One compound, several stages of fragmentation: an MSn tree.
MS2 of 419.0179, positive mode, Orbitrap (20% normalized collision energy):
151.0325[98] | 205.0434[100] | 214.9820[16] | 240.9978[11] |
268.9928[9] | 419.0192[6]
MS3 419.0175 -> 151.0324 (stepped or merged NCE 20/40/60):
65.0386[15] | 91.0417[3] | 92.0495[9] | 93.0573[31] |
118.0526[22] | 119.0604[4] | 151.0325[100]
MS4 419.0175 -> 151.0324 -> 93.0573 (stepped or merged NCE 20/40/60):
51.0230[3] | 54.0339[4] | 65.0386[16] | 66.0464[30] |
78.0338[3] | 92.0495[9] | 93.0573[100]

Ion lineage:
C17H16BrN4O2S+ -(C10H9BrN2O2)-> C7H7N2S+ -(CNS)-> C6H7N+
{"adduct": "[M+H]+", "formula": "C17H15BrN4O2S", "class": "Organoheterocyclic compounds > Benzimidazoles", "name": "KH7", "smiles": "CC(Sc1nc2ccccc2[nH]1)C(=O)NN=Cc1cc(Br)ccc1O"}
